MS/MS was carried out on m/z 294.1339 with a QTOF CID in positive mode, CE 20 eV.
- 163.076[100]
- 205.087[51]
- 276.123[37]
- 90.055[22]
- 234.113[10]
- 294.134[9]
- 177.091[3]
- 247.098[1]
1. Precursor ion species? [M+H]+
2. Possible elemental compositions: C15H19NO5 (+1.0 ppm), C12H20FNO6 (-2.9 ppm), C10H20ClN5O3 (+3.9 ppm), C14H20N3O2P (-9.2 ppm), C15H20ClN3O (-9.8 ppm); 22 CHNOPSFCl formulas within 10 ppm
3. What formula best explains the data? C15H19NO5
4. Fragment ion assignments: 276.123 C15H18NO4+, 234.113 C13H16NO3+, 205.087 C12H13O3+, 163.076 C10H11O2+, 90.055 C3H8NO2+
5. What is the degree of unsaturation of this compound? 7
6. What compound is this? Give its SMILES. O=C(O)CCNC(=O)CCc1ccc2c(c1)OCCCO2
